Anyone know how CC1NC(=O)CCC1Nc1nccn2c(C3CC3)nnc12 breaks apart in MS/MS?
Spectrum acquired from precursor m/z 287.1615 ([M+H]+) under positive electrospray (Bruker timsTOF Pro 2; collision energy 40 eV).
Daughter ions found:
176.0949,1.00|216.1268,0.28|215.1065,0.21|83.0346,0.19|94.0416,0.18|229.1285,0.17
